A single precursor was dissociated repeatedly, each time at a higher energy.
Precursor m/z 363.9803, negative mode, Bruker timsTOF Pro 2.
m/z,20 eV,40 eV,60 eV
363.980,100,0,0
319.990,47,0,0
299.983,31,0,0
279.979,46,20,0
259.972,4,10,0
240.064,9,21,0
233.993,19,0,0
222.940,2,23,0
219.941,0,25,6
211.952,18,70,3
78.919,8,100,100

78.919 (Br-) becomes the base peak at high energy, while 363.980 (C13H10BrF3NO3-) holds that role at low energy.
Adduct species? [M-H]-. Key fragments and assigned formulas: 319.990 C12H10BrF3NO-, 299.983 C12H9BrF2NO-, 240.064 C12H9F3NO-, 211.952 C8H4BrFN-, 78.919 Br-. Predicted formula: C13H11BrF3NO3. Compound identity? 1-({[4-bromo-2-(trifluoromethyl)phenyl]methyl}carbamoyl)cyclopropane-1-carboxylic acid. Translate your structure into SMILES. O=C(O)C1(C(=O)NCc2ccc(Br)cc2C(F)(F)F)CC1.
